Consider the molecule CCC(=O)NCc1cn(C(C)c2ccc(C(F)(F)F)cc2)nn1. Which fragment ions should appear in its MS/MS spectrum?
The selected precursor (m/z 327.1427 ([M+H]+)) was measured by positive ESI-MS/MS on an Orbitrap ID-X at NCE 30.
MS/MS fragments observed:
54.034,10;99.067,100;137.082,3;153.051,4;155.093,20;173.058,24;226.084,5
